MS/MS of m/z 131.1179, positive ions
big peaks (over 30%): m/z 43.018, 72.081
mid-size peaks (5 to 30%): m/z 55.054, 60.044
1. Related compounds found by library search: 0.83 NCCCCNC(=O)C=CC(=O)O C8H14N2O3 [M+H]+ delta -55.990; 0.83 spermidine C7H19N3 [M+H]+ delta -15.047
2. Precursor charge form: [M+H]+
3. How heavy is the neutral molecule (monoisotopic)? 130.1106
4. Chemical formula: C6H14N2O
5. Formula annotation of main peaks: 72.081 C4H10N+, 60.044 C2H6NO+, 55.054 C4H7+, 43.018 C2H3O+
6. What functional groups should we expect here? amide, primary amine
7. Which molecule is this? N-(4-aminobutyl)acetamide
8. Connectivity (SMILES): CC(=O)NCCCCN
9. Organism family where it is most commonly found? Hominidae
10. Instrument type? Orbitrap ID-X
11. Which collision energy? NCE 60
